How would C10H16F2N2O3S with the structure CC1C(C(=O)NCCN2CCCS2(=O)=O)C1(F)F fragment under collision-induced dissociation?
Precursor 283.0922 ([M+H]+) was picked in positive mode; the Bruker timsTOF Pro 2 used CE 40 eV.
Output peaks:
strong (>30%): 71.0295 [C4H4F+] 99.0248 112.0766 [C6H10NO+] 119.0311 [C5H5F2O+] 148.0436 [C5H10NO2S+] 162.0726 [C7H10F2NO+]
medium (5-30%): 69.0336 [C4H5O+] 84.0811 [C5H10N+] 91.0360 [C4H5F2+] 94.0659 142.0675 165.0703
weak (<5%): 65.0199 [C2H3F2+] 79.0183 [C5H3O+] 96.0447 [C5H6NO+] 150.0396
